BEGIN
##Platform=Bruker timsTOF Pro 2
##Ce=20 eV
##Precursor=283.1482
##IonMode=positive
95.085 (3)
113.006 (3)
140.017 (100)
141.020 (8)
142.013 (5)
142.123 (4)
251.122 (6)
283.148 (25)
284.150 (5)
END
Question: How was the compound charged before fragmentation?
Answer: [M+H]+
Question: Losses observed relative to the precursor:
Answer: CH4O (methanol) to 251.122
Question: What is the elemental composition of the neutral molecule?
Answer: C14H22N2O2S
Question: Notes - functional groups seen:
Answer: amide; methoxy; secondary amine; thiophene
Question: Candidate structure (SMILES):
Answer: COC1CCCCCC1NCc1cc(C(N)=O)cs1
